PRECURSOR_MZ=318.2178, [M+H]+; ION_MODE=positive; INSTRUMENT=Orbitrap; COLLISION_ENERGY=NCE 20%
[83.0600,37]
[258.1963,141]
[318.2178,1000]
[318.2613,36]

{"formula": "C18H27N3O2", "name": "M2 ion channel blocker", "smiles": "COC(=O)C(CC1C=NC=N1)NCC12CC3CC(CC(C3)C1)C2"}
